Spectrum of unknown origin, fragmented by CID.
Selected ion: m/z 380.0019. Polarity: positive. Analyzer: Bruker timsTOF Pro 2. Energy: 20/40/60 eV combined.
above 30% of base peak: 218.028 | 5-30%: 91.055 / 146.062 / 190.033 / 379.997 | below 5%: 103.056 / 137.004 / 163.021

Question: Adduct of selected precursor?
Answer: [M+H]+
Question: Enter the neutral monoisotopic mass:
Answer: 378.9949
Question: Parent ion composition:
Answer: C16H12Cl2N3O2S+
Question: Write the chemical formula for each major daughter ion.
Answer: 218.028 C11H8NO2S+; 190.033 C10H8NOS+; 91.055 C7H7+
Question: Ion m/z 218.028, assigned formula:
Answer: C11H8NO2S+
Question: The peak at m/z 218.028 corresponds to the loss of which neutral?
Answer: C5H4Cl2N2
Question: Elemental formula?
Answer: C16H11Cl2N3O2S
Question: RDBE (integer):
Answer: 12
Question: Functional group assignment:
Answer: amide, methoxy, benzene ring, pyridine, thiazole, aryl chloride
Question: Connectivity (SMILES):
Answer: COc1ccccc1-c1nc(C(=O)Nc2cc(Cl)c(Cl)cn2)cs1
